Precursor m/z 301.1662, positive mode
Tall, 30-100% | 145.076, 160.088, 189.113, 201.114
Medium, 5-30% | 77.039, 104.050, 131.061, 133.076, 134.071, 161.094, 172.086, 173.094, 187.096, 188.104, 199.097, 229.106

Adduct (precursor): [M+H]+. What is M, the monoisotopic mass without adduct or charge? 300.1586. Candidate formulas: C16H20N4O2 (+1.0 ppm), C16H28OS2 (+2.6 ppm), C10H25ClN4O4 (+8.3 ppm); 27 CHNOPSFCl formulas within 10 ppm. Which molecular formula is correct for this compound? C16H20N4O2. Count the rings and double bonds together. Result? 9. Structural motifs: amide; benzene ring. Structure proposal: Cn1c(C)nnc1-c1cccc(NC(=O)COCC2CC2)c1. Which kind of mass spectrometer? Bruker timsTOF Pro 2. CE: 60 eV. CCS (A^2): 179.8.
